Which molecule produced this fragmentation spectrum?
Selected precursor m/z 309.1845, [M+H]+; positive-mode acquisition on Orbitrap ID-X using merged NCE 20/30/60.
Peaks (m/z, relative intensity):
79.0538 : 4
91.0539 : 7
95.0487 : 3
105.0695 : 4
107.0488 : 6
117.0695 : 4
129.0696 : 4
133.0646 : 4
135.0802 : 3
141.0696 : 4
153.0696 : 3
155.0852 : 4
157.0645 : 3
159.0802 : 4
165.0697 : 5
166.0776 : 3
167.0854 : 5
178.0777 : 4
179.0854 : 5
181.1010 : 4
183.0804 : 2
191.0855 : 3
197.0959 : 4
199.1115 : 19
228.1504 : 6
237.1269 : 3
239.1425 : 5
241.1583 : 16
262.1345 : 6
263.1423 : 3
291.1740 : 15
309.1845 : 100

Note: [M+H]+ assumed; M = 309.1845 - 1.0073 = 308.1772 Da.
5 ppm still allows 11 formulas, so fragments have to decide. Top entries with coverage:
C21H24O2 -1.3 ppm, 100%
C12H26FN4O2P -1.7 ppm, 66%
C14H21FN6O +3.7 ppm, 75%
With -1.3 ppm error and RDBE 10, C21H24O2 fits the fragments better than the alternatives.
So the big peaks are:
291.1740 C21H23O+, loss of water (H2O)
262.1345 C19H18O+, loss of C2H7O
241.1583 C17H21O+, loss of C4H4O
228.1504 C16H20O+, loss of C5H5O
199.1115 C14H15O+, loss of C7H10O
107.0488 C7H7O+, loss of C14H18O
91.0539 C7H7+, loss of C14H18O2
Suggested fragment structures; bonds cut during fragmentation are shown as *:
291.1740 *C1(C#C)CCC2C3CCC4=CC(=O)CCC4=C3C=CC21CC
262.1345 *C1(C#C)CCC2C3CCC4=CC(=O)CCC4=C3C=CC21*
241.1583 *CC1C2CCC3=CC(=O)CCC3=C2C=CC1(*)CC
228.1504 *C1C2CCC3=CC(=O)CCC3=C2C=CC1(*)CC
Identity: Gestrinone, C21H24O2, structure C#CC1(O)CCC2C3CCC4=CC(=O)CCC4=C3C=CC21CC.
Name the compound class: Steroids and steroid derivatives / Estrane steroids
